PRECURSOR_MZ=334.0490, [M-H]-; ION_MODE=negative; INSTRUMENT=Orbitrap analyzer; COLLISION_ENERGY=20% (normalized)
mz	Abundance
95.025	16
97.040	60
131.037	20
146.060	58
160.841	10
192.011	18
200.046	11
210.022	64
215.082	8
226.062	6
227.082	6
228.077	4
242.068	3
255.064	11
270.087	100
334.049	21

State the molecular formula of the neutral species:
C14H13N3O5S
PRECURSOR_FORMULA:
C14H12N3O5S-
Top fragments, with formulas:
270.087 C14H12N3O3-, 210.022 C9H8NO3S-, 97.040 C4H5N2O-
Ring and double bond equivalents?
10
Is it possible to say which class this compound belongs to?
Organoheterocyclic compounds / Benzothiazines
Compound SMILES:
Cc1cc(NC(=O)C2=C(O)c3ccccc3S(=O)(=O)N2C)no1
Name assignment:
isoxicam
